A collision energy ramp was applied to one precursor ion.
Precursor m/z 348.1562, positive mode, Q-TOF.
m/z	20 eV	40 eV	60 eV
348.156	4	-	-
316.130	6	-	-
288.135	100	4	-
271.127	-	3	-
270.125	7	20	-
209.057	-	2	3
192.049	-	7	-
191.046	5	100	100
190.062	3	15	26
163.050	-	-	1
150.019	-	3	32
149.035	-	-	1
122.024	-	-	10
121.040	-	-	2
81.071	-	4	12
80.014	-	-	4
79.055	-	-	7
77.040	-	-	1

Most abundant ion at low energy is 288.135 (C15H18N3O3+); at high energy it is 191.046 (C9H7N2O3+).
ADDUCT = [M+H]+
FORMULA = C17H21N3O5
SMILES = COC(=O)C1(NC(=O)c2c(C)oc3ncn(C)c(=O)c23)CCCCC1
